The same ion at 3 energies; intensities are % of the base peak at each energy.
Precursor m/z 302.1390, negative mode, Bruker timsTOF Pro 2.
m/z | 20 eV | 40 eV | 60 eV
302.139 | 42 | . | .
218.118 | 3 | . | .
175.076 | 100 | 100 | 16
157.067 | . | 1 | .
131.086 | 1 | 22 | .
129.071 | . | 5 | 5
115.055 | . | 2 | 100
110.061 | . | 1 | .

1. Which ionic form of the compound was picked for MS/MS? [M-H]-
2. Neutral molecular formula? C17H21NO4
3. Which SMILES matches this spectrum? c1(C)ccccc1C1CC1C(=O)N1CCOC(CC(=O)O)C1
4. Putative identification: 2-{4-[2-(2-methylphenyl)cyclopropanecarbonyl]morpholin-2-yl}acetic acid
